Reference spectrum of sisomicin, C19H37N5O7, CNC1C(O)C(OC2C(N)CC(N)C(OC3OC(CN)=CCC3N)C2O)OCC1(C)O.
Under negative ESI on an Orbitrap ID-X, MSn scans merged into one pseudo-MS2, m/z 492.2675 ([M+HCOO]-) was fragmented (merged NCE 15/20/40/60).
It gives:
big peaks (30-100%): [44.9977 [CHO2-] / 59.0137 [C2H3O2-] / 72.0453 [C3H6NO-] / 84.0454 [C4H6NO-] / 102.0560 [C4H8NO2-] / 446.2620 [C19H36N5O7-]]
mid-size peaks (5-30%): [70.0297 [C3H4NO-] / 125.0719 [C6H9N2O-]]
